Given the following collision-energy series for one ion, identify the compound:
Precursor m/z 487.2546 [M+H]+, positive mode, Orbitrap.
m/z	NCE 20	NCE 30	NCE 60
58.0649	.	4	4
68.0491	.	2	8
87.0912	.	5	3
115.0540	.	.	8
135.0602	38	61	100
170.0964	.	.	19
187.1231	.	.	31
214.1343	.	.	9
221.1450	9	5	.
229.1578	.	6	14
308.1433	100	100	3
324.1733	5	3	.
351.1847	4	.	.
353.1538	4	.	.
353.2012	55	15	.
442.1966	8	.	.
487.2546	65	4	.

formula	C26H35FN4O2S
smiles	CN(C)C1CN(C2CCc3cccc(F)c32)CC1c1ccc(N2CCN(S(C)(=O)=O)CC2)cc1
